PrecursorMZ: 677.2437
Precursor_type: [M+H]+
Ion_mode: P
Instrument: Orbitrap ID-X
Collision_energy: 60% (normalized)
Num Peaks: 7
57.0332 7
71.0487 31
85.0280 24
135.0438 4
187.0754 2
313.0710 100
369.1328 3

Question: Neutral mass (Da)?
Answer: 676.2367
Question: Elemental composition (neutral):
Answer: C33H40O15
Question: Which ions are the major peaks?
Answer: 369.1328 C21H21O6+; 85.0280 C4H5O2+; 71.0487 C4H7O+; 57.0332 C3H5O+
Question: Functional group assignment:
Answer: phenol; alcohol; methoxy; glycoside; benzene ring; prenyl
Question: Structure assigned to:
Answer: Icariin
Question: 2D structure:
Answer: COc1ccc(-c2oc3c(CC=C(C)C)c(OC4OC(CO)C(O)C(O)C4O)cc(O)c3c(=O)c2OC2OC(C)C(O)C(O)C2O)cc1
